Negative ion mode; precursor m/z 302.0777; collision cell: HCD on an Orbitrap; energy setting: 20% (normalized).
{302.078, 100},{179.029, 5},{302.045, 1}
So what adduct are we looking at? [M-H]-
What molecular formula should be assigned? C15H14FN3OS
Which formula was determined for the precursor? C15H13FN3OS-
Write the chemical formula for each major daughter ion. 179.029 C8H7N2OS-
What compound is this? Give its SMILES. c1(C)sc2nc(CNc3ccc(F)cc3)[nH]c(=O)c2c1C
